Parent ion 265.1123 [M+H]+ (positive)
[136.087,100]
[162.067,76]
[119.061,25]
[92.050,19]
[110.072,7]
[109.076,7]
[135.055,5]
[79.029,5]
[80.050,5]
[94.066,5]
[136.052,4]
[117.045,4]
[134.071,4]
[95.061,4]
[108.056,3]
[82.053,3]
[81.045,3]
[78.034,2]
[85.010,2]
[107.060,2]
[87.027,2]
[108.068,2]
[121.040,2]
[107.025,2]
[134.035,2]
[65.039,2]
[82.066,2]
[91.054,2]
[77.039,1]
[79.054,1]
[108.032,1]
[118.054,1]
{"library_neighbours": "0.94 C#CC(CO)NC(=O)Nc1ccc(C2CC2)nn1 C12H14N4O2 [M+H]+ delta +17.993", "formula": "C12H16N4OS", "smiles": "O=C(NCC1CSC1)Nc1ccc(C2CC2)nn1", "name": "1-(6-cyclopropylpyridazin-3-yl)-3-[(thietan-3-yl)methyl]urea", "instrument": "Bruker timsTOF Pro 2", "collision_energy": "40 eV", "ccs": "164.9"}
